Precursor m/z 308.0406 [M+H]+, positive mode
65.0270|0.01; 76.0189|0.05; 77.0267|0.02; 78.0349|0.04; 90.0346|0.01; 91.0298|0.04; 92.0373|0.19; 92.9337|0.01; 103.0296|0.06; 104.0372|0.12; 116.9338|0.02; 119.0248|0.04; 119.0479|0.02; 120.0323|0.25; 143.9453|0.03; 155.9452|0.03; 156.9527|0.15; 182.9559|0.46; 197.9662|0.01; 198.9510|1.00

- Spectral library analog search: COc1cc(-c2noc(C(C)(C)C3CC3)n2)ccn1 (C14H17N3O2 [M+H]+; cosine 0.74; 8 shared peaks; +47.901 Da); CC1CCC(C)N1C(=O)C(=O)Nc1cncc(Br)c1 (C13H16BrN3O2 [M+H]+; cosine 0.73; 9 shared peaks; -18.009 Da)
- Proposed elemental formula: C13H14BrN3O
- Rings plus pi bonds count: 8
- Structure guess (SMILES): CC1CCCC1c1nc(-c2cncc(Br)c2)no1
- Instrument: Bruker timsTOF Pro 2
- Collision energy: 60 eV
